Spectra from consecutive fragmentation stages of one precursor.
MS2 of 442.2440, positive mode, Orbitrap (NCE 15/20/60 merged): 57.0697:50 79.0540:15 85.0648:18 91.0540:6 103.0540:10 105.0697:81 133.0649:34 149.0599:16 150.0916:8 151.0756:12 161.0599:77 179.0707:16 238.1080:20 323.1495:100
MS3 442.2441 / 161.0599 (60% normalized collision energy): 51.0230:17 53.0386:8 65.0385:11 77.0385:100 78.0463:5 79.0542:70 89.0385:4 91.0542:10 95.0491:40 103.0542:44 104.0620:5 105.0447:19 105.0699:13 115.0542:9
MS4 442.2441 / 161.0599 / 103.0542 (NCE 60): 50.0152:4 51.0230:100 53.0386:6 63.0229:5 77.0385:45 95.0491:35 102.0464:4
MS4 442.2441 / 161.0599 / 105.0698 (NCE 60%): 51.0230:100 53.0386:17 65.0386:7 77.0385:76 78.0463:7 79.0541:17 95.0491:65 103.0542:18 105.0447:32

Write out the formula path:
C22H36NO8+, minus C12H27NO6 gives C10H9O2+, minus C2H2O2 gives C8H7+
C22H36NO8+, minus C12H27NO6 gives C10H9O2+, minus C2O2 gives C8H9+
Precursor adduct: [M+NH4]+. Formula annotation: C22H32O8. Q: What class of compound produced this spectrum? Prenol lipids / Monoterpenoids. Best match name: Didrovaltrate. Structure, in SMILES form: CC(=O)OC1CC2C(COC(=O)CC(C)C)=COC(OC(=O)CC(C)C)C2C12CO2.
